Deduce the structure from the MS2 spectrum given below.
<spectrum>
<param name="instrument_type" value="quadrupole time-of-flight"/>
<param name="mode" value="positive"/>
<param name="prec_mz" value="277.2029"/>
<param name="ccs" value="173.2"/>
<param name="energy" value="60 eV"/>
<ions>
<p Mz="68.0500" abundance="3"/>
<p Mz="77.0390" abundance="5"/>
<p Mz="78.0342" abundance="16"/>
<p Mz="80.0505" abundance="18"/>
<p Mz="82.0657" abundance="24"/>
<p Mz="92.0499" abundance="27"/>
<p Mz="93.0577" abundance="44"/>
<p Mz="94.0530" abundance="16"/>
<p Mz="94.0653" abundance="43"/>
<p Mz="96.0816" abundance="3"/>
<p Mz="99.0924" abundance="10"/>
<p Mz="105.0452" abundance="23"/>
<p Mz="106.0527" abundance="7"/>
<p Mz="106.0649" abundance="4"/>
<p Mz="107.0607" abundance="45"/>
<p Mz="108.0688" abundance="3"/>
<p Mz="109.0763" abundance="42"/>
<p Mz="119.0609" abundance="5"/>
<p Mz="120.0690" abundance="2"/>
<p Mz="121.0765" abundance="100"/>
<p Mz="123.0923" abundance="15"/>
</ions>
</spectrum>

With [M+H]+ as the ion type, we get M = 277.2029 - 1.0073 = 276.1956.
Exam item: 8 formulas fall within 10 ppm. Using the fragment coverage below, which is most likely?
C12H25FN4O2 -1.9 ppm, 22%
C15H24N4O +2.2 ppm, 100%
C13H29N2O2P -3.8 ppm, 18%
C8H21FN10 +7.8 ppm, 51%
Scoring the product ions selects C15H24N4O (mass error +2.2 ppm, RDBE 6).
How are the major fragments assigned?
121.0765 C7H9N2+, loss of C8H16N2O
109.0763 C6H9N2+, loss of C9H16N2O
107.0607 C6H7N2+, loss of C9H18N2O
105.0452 C6H5N2+, loss of C9H20N2O
94.0653 C6H8N+, loss of C9H17N3O
93.0577 C6H7N+, loss of C9H18N3O
92.0499 C6H6N+, loss of C9H19N3O
82.0657 C5H8N+, loss of C10H17N3O
80.0505 C5H6N+, loss of C10H19N3O
For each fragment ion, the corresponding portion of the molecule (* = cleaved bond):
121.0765 *Cc1ccc(N(*)C)nc1
109.0763 *c1ccc(N(*)C)nc1
107.0607 *c1ccc(N(*)C)nc1
105.0452 *c1ccc(N(*)C)nc1
Identified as C1CN(Cc2ccc(N(C)C(C)C)nc2)C(C)C(=O)N1 (molecular formula C15H24N4O).
Without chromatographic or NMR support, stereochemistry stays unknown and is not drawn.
